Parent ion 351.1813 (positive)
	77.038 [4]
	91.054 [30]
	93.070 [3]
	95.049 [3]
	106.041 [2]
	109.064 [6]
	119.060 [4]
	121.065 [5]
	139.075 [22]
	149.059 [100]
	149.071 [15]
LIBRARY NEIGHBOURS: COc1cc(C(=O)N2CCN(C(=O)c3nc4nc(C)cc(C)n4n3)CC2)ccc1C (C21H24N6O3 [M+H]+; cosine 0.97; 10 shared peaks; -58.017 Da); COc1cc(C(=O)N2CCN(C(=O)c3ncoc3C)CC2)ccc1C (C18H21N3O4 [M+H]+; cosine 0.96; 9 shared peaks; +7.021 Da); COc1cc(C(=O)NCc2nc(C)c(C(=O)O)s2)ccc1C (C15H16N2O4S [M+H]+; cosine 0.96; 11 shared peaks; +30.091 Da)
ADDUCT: [M+H]+
NEUTRAL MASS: 350.1743
CANDIDATE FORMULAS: C16H27FO7 (-0.2 ppm), C20H22N4O2 (-0.7 ppm), C17H31FO2S2 (-2.6 ppm), C13H22N10S (-2.7 ppm); 23 CHNOPSFCl formulas within 5 ppm
FORMULA: C20H22N4O2
DIAGNOSTIC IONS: 77.038 = phenyl
SMILES: COc1cc(C(=O)N2CCC(c3nc4cccnc4n3C)C2)ccc1C
NAME: 1-(3-METHOXY-4-METHYLBENZOYL)-3-{3-METHYL-3H-IMIDAZO[4,5-B]PYRIDIN-2-YL}PYRROLIDINE
INSTRUMENT: Orbitrap ID-X
COLLISION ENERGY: 60% (normalized)
